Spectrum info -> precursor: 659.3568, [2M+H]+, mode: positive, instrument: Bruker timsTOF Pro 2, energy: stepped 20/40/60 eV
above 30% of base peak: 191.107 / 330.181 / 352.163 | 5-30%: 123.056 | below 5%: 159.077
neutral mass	329.1739
formula	C18H23N3O3
rdbe	9
groups	amide; methoxy; benzene ring; pyrazole
name	N-{[3,4-dimethoxy-5-(prop-2-en-1-yl)phenyl]methyl}-1,5-dimethyl-1H-pyrazole-4-carboxamide
smiles	C=CCc1cc(CNC(=O)c2cnn(C)c2C)cc(OC)c1OC
